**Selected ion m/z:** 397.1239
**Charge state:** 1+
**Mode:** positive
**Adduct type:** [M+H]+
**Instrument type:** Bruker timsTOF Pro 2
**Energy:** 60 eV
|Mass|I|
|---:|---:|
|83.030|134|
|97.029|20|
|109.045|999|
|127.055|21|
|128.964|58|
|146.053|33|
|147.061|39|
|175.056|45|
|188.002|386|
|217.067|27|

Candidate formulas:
C9H21ClF3N8O2P (+0.1 ppm), C18H21FN2O5S (+2.8 ppm), C17H27Cl2FN2OS (-9.8 ppm); 177 CHNOPSFCl formulas within 10 ppm
Give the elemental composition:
C18H21FN2O5S
Putative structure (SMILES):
Cc1oc(S(N)(=O)=O)cc1C(=O)N(Cc1cccc(F)c1)CC1CCCO1
